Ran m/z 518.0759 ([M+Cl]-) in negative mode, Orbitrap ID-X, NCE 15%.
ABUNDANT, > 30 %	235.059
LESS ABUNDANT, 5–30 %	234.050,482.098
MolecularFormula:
C24H19F2N3O4S
Which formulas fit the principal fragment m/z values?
482.098 C24H18F2N3O4S-
Unsaturation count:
16
Known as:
Baloxavir
Structure, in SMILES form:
c1cc(F)c(F)c2c1C(N1C3COCCN3C(=O)c3c(O)c(=O)ccn31)c1ccccc1SC2
